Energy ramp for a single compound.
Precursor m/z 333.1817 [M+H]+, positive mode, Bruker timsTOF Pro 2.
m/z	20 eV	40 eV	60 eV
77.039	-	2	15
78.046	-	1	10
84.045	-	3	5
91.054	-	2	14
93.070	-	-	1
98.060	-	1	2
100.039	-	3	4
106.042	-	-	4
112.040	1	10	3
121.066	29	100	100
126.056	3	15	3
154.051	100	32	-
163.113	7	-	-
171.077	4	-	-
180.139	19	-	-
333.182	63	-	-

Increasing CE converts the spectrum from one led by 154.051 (C7H8NO3+) to one led by 121.066 (C8H9O+).
{"fragments": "180.139 C11H18NO+, 154.051 C7H8NO3+, 126.056 C6H8NO2+, 121.066 C8H9O+, 91.054 C7H7+, 77.039 C6H5+", "formula": "C18H24N2O4", "smiles": "COc1ccc(CCC(C)NC(=O)CCN2C(=O)CCC2=O)cc1", "name": "3-(2,5-dioxopyrrolidin-1-yl)-N-[4-(4-methoxyphenyl)butan-2-yl]propanamide"}
